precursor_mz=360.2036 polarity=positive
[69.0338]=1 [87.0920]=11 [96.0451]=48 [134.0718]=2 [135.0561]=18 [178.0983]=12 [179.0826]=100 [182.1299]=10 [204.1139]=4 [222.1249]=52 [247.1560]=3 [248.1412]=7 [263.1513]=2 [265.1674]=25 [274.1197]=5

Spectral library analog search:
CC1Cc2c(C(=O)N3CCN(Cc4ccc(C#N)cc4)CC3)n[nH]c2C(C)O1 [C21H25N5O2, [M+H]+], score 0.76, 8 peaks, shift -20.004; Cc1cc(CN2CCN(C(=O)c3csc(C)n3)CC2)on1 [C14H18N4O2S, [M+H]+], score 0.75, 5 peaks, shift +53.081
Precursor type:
[M+H]+
Formulas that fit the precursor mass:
C10H27ClFN9O2 (+0.8 ppm), C18H25N5O3 (+1.6 ppm), C15H32ClF2N3S (-2.9 ppm); 40 CHNOPSFCl formulas within 10 ppm
Empirical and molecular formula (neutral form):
C18H25N5O3
What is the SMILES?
Cc1ocnc1CN1CCN(C(=O)c2n[nH]c3c2CC(C)OC3C)CC1
Instrument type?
Bruker timsTOF Pro 2
Energy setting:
40 eV
CCS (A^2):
195.3
